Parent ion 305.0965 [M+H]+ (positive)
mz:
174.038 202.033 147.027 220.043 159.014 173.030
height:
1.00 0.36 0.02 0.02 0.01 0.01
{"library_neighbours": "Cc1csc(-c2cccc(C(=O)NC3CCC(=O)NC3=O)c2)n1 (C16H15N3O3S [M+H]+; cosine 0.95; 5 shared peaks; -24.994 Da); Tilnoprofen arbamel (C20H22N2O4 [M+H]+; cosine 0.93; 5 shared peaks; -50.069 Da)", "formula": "C15H16N2O3S", "fragments": "202.033 C11H8NOS+; 174.038 C10H8NS+", "rdbe": "9", "smiles": "Cc1csc(-c2cccc(C(=O)NCCCC(=O)O)c2)n1", "instrument": "Bruker timsTOF Pro 2", "collision_energy": "40 eV", "ccs": "166.8"}
